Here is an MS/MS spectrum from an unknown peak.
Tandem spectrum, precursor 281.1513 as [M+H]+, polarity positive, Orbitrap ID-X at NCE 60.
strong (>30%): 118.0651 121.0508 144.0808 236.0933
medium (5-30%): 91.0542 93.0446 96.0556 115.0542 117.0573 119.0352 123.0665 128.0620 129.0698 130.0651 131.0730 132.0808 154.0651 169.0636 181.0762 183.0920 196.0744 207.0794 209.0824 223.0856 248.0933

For [M+H]+ the neutral molecule weighs 281.1513 - 1.0073 = 280.1440.
The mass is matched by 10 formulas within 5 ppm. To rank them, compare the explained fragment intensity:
C15H16N6 +1.4 ppm, 98%
C12H17FN6O -2.7 ppm, 76%
C7H17F5N6 +1.9 ppm, 16%
C12H25FN2S2 -1.1 ppm, 15%
C11H21FN2O5 +2.0 ppm, 14%
The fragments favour C15H16N6 (+1.4 ppm; RDBE 11).
Candidate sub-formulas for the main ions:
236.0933 C13H10N5+, loss of C2H7N
144.0808 C10H10N+, loss of C5H7N5
130.0651 C9H8N+, loss of C6H9N5
121.0508 C5H5N4+, loss of C10H12N2
119.0352 C5H3N4+, loss of C10H14N2
118.0651 C8H8N+, loss of C7H9N5
91.0542 C7H7+, loss of C8H10N6; benzyl/tropylium
Here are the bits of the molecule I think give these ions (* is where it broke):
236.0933 *C1CN(c2ncnc3[nH]ncc23)c2ccccc21
144.0808 *CCC1CN(*)c2ccccc21
130.0651 *CC1CN(*)c2ccccc21
121.0508 *c1ncnc2[nH]ncc12
It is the C15H16N6 compound drawn as NCCC1CN(c2ncnc3[nH]ncc23)c2ccccc21.
